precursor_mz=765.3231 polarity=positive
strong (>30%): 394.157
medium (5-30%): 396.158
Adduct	[2M+Na]+
Neutral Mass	371.1667
Formula	C20H25N3O2S
Precursor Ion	C40H50N6NaO4S2+
Instrument	Bruker timsTOF Pro 2
Collision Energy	60 eV
Ccs	287.6
